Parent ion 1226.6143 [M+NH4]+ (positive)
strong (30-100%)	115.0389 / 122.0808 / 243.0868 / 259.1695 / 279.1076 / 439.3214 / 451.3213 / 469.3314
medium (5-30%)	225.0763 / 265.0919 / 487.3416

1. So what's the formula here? C57H92O27
2. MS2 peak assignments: 279.1076 C11H19O8+; 243.0868 C11H15O6+; 115.0389 C5H7O3+
3. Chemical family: Prenol lipids / Terpene glycosides
4. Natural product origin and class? Terpenoids > Triterpenoids > Oleanane triterpenoids
5. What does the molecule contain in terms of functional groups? ester; alcohol; glycoside
6. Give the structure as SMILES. O1CC(O)(CO)C(O)C1OC1C(O)COC(OC2C(C)OC(OC3C(OC(=O)C45CCC(C)(C)CC4C4=CCC6C7(C)CC(O)C(OC8OC(CO)C(O)C(O)C8O)C(C)(CO)C7C(O)CC6(C)C4(C)CC5)OCC(O)C3O)C(O)C2O)C1O
7. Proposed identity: Butyroside A
8. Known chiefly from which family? Sapotaceae
9. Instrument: Orbitrap ID-X
10. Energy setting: NCE 20%
